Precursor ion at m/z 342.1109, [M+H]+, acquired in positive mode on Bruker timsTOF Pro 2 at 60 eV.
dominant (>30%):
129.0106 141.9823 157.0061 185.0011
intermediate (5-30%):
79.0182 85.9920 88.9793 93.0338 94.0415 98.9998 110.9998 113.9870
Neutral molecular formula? C16H20ClNO5
Structure, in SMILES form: O=C(O)C1CCCCN1C(=O)c1cc(Cl)c(OCC)c(OC)c1
